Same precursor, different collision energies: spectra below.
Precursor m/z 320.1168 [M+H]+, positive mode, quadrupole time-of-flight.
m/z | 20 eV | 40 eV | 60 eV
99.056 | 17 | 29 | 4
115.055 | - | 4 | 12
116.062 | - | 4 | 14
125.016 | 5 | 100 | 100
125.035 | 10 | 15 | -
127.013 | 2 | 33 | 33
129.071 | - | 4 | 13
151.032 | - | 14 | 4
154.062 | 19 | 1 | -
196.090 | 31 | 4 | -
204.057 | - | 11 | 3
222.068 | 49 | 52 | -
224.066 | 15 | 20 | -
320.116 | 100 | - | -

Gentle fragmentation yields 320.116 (C16H19ClN3O2+) as the main ion, while stronger fragmentation makes 125.016 (C7H6Cl+) the main ion.
1. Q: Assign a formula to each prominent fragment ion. 222.068 C12H13ClNO+; 204.057 C12H11ClN+; 196.090 C11H15ClN+; 154.062 C6H8N3O2+; 151.032 C9H8Cl+; 129.071 C10H9+; 125.035 C5H5N2O2+; 125.016 C7H6Cl+
2. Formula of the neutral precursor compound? C16H18ClN3O2
3. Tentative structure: Cc1cc(NC(=O)N2CCCC2Cc2ccccc2Cl)no1
